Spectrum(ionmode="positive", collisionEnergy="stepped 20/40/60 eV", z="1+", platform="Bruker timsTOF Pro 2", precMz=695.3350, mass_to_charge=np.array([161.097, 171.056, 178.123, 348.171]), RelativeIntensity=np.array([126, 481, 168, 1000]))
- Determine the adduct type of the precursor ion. [2M+H]+
- Anyone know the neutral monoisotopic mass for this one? 347.1634
- So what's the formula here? C21H21N3O2
- Main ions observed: 348.171 C21H22N3O2+; 178.123 C11H16NO+; 171.056 C10H7N2O+; 161.097 C11H13O+
- Groups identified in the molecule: methoxy; urea; benzene ring; pyridine; pyrrolidine
- SMILES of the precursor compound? COc1ccc(C2CCCN2C(=O)Nc2cccc3cnccc23)cc1
